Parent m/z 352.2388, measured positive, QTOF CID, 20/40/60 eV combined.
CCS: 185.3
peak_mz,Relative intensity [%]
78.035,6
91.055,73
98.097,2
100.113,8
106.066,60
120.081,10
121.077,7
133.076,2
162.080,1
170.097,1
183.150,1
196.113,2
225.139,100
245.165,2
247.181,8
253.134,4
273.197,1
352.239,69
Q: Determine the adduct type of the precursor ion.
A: [M+H]+
Q: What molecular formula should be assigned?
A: C22H29N3O
Q: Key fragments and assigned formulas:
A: 247.181 C15H23N2O+; 225.139 C15H17N2+; 120.081 C8H10N+; 106.066 C7H8N+; 91.055 C7H7+
Q: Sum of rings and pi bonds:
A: 10
Q: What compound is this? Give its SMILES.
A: CC(c1ccccn1)N(CC(=O)N1CCCCCC1)Cc1ccccc1
